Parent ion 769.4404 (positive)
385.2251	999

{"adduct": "[2M+H]+", "formula": "C21H28N4O3", "rdbe": "10", "instrument": "Bruker timsTOF Pro 2", "collision_energy": "20 eV", "ccs": "280.1"}
